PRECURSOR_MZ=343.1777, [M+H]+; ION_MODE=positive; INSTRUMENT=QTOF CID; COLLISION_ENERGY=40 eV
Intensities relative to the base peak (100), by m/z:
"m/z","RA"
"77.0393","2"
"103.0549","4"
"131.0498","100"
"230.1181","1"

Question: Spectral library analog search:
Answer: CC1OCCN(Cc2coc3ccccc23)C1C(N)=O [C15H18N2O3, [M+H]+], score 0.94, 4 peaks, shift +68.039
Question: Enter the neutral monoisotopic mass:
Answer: 342.1692
Question: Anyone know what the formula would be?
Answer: C18H22N4O3
Question: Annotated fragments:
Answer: 131.0498 C9H7O+; 103.0549 C8H7+
Question: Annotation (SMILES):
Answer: CCn1c(C2CC(OC)CN2Cc2coc3ccccc23)n[nH]c1=O
